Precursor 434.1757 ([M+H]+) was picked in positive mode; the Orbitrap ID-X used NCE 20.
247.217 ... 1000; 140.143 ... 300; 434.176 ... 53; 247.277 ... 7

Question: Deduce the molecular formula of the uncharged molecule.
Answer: C23H29Cl2N3O
Question: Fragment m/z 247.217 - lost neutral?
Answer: C7H3Cl2NO
Question: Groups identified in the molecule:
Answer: tertiary amine; urea; benzene ring; piperidine; aryl chloride
Question: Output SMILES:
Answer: CCCCN1CCC(N(Cc2ccccc2)C(=O)Nc2ccc(Cl)c(Cl)c2)CC1
Question: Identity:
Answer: NAcM-OPT
